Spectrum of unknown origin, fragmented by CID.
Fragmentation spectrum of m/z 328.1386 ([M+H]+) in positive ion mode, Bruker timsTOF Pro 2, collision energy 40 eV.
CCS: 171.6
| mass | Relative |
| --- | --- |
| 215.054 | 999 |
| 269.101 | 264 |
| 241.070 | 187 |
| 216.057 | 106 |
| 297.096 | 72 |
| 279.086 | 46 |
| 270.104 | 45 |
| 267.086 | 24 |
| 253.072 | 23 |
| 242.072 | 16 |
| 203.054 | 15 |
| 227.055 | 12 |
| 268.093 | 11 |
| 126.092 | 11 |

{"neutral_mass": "327.1307", "precursor_ion": "C14H17F3N5O+", "fragments": "297.096 C13H12F3N4O+, 279.086 C13H10F3N4+, 269.101 C12H12F3N4+, 241.070 C10H8F3N4+, 215.054 C8H6F3N4+", "neutral_losses": "CH5N (methylamine) to 297.096", "formula": "C14H16F3N5O", "rdbe": "8", "groups": "amide, aniline nitrogen, piperidine, pyrazole, trifluoromethyl", "smiles": "CNC(=O)C1CCN(c2nccn3nc(C(F)(F)F)cc23)CC1"}
